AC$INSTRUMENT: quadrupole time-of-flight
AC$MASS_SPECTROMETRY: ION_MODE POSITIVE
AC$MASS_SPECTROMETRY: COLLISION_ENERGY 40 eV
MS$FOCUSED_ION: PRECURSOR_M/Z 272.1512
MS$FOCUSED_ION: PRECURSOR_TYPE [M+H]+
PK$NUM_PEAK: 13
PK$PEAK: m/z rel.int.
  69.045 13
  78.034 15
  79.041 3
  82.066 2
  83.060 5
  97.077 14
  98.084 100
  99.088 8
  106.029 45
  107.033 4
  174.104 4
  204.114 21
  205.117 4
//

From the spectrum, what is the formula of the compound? C14H17N5O. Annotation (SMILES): CN1CCN(C(=O)c2ccncc2)CC1c1ncc[nH]1.
